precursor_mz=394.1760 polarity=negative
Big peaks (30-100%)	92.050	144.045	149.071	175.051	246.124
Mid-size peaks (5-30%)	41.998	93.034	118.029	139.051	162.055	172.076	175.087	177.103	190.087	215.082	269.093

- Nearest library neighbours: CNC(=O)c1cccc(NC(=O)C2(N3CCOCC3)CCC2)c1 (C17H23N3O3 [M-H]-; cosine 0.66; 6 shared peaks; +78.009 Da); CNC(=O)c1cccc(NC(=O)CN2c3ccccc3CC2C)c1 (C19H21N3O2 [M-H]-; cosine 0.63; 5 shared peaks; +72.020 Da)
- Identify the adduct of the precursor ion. [M-H]-
- Formulas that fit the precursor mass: C14H30Cl2F3N5 (+0.6 ppm), C22H25N3O4 (-3.1 ppm), C19H35Cl2NOS (+4.1 ppm); 43 CHNOPSFCl formulas within 5 ppm
- MolecularFormula: C22H25N3O4
- Formula, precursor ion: C22H24N3O4-
- Key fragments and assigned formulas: 246.124 C13H16N3O2-, 177.103 C10H13N2O-, 175.051 C9H7N2O2-, 172.076 C11H10NO-, 149.071 C8H9N2O-, 144.045 C9H6NO-, 118.029 C7H4NO-, 92.050 C6H6N-
- If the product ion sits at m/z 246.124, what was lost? C9H8O2
- Substructure-indicative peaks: 41.998 = cyanate
- Please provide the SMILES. CCOc1ccccc1C(=O)N1CCCC1C(=O)Nc1cccc(C(=O)NC)c1
- Instrument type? Orbitrap ID-X
- Collision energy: NCE 45%
